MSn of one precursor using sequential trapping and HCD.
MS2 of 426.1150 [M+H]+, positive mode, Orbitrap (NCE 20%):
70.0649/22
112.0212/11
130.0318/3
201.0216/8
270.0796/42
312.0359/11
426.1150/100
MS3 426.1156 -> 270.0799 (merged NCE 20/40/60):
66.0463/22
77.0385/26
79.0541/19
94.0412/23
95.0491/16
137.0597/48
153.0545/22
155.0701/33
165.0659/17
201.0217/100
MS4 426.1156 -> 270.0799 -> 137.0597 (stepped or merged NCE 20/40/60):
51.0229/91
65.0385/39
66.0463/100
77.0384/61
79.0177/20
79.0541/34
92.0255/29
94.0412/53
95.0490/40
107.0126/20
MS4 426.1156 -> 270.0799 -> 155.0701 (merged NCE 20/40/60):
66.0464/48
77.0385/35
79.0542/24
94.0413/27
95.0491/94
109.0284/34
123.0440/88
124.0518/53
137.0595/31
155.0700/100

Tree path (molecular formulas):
C18H24N3O5S2+ -(C6H8N2OS)-> C12H16NO4S+ -(C4H7NO2S)-> C8H9O2+
formula	C18H23N3O5S2
name	1-[(3,4-DIMETHOXYPHENYL)SULFONYL]-N-[(2-METHYL-1,3-THIAZOL-4-YL)METHYL]PROLINAMIDE
smiles	COc1ccc(S(=O)(=O)N2CCCC2C(=O)NCc2csc(C)n2)cc1OC
